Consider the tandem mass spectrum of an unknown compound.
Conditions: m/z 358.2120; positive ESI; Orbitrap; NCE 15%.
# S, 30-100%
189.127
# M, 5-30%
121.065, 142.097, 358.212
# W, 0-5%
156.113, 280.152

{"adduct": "[M+H]+", "formula": "C20H27N3O3", "groups": "amide, methoxy, urea, benzene ring, piperazine", "smiles": "COc1ccccc1C1(C(=O)N2CCN3C(=O)NCC3C2)CCCCC1"}
